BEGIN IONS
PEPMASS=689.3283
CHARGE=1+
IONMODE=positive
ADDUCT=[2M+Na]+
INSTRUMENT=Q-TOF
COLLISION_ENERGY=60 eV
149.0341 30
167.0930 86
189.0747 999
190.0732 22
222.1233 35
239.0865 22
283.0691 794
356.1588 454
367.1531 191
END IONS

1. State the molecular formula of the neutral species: C17H23N3O4
2. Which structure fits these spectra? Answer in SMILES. CCN(CC)C(=O)NC1CCN(C(C(=O)O)c2ccccc2)C1=O
